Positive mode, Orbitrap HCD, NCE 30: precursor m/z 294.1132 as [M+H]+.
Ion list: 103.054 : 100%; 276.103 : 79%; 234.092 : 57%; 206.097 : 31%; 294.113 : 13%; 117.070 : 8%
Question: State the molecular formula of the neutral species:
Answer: C18H15NO3
Question: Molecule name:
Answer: oxaprozin
Question: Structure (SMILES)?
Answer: O=C(O)CCc1nc(-c2ccccc2)c(-c2ccccc2)o1
